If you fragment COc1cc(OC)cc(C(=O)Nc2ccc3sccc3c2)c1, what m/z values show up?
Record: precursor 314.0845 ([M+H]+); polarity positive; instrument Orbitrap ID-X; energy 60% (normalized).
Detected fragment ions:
77.038 = 38 / 79.054 = 86 / 92.025 = 38 / 94.041 = 56 / 95.049 = 191 / 109.064 = 114 / 122.036 = 755 / 124.051 = 108 / 125.059 = 221 / 137.059 = 55
139.075 = 39 / 148.021 = 119 / 155.070 = 999 / 165.054 = 576
